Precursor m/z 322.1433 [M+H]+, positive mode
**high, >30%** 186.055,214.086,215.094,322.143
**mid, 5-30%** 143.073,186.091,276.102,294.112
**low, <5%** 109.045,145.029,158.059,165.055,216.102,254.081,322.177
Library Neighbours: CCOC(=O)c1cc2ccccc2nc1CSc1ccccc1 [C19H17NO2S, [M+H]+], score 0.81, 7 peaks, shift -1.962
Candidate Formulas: C12H23N3O5S (+0.6 ppm), C20H19NO3 (-1.5 ppm), C11H21FN5O3P (-1.8 ppm), C13H19N7OS (-3.6 ppm), C13H25ClN3O2P (-3.9 ppm); 20 CHNOPSFCl formulas within 5 ppm
Formula: C20H19NO3
Fragments: 294.112 C18H16NO3+; 215.094 C13H13NO2+; 214.086 C13H12NO2+; 186.055 C11H8NO2+; 143.073 C10H9N+
Groups: ester, benzene ring, pyridine
Smiles: CCOC(=O)c1cc2ccccc2nc1COc1ccccc1C
Name: ethyl 2-[(2-methylphenoxy)methyl]quinoline-3-carboxylate
Instrument: Orbitrap ID-X
Collision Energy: 20% (normalized)
